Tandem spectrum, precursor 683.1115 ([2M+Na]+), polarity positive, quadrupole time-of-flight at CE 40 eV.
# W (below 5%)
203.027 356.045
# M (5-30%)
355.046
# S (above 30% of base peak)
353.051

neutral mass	330.0609
formula	C15H14N4OS2
precursor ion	C30H28N8NaO2S4+
smiles	C(=O)(Nc1nc2ccccc2s1)C1CCCN1c1nccs1
